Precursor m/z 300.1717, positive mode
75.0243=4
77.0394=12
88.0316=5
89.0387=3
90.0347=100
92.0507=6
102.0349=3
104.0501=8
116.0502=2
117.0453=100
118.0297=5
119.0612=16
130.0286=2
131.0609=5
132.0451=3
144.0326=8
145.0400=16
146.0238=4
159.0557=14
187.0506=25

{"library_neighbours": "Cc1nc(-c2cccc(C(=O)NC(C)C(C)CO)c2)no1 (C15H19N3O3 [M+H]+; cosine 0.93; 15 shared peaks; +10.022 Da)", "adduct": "[M+H]+", "neutral_mass": "299.1634", "formula": "C17H21N3O2", "smiles": "c1cc(C(=O)N2CCCCCCC2)cc(-c2noc(C)n2)c1", "instrument": "Bruker timsTOF Pro 2", "collision_energy": "60 eV"}
